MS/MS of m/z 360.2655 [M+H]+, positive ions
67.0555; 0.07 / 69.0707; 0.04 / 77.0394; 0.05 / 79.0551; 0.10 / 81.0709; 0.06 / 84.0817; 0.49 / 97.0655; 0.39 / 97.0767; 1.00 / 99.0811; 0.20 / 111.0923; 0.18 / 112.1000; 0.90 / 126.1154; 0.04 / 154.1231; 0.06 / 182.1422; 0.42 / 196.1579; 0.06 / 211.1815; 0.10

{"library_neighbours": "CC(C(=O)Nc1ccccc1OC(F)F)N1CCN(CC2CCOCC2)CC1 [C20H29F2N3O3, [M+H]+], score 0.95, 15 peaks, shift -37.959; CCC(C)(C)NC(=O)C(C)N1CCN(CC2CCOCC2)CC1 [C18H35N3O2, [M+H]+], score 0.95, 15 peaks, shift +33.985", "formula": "C21H33N3O2", "fragments": "211.1815 C12H23N2O+; 182.1422 C10H18N2O+; 112.1000 C6H12N2+; 111.0923 C6H11N2+; 99.0811 C6H11O+; 97.0767 C5H9N2+; 97.0655 C6H9O+; 84.0817 C5H10N+", "rdbe": "7", "groups": "amide, tertiary amine, benzene ring, piperazine", "smiles": "CCc1ccccc1NC(=O)C(C)N1CCN(CC2CCOCC2)CC1", "instrument": "Bruker timsTOF Pro 2", "collision_energy": "60 eV", "ccs": "188.4"}
